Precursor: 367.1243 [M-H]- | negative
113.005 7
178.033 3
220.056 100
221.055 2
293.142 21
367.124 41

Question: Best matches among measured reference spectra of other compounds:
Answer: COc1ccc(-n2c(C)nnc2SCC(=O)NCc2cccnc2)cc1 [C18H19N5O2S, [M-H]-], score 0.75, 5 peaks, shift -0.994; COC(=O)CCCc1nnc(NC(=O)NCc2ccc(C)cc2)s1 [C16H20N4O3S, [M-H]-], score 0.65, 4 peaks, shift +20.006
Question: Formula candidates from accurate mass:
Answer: C11H22ClFN8OS (+1.6 ppm), C19H20N4O2S (+2.4 ppm), C11H21F5N4O2S (+2.8 ppm), C16H21F5N2S (-8.1 ppm), C13H25N2O8P (-8.9 ppm); 103 CHNOPSFCl formulas within 10 ppm
Question: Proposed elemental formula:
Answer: C19H20N4O2S
Question: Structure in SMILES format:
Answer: COc1ccc(-n2c(C)nnc2SCC(=O)Nc2ccc(C)cc2)cc1
Question: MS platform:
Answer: Bruker timsTOF Pro 2
Question: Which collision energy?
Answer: 20 eV
Question: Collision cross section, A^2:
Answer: 185.4
